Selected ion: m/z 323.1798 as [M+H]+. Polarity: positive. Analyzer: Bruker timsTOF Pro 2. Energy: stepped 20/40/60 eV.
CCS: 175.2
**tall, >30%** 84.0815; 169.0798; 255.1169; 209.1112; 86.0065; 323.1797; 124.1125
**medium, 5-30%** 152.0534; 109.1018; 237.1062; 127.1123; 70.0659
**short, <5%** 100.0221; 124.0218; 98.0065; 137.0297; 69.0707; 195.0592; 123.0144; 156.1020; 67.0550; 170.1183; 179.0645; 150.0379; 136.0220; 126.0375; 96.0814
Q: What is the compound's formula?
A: C17H26N2O2S
Q: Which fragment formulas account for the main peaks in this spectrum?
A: 255.1169 C12H19N2O2S+, 209.1112 C11H17N2S+, 169.0798 C8H13N2S+, 152.0534 C8H10NS+, 124.1125 C8H14N+, 109.1018 C8H13+, 86.0065 C3H4NS+, 84.0815 C5H10N+
Q: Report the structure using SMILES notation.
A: C1CCCN(C(=O)C(CC)OC2CCCC2)C1c1nccs1
